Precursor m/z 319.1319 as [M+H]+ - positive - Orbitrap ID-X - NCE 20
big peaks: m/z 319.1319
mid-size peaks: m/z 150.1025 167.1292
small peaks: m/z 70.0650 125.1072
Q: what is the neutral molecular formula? C16H19ClN4O
Fragment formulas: 167.1292 C8H15N4+; 150.1025 C8H12N3+; 125.1072 C7H13N2+
Deduced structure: CCn1nc(C)c(C=NNC(=O)Cc2ccc(Cl)cc2)c1C
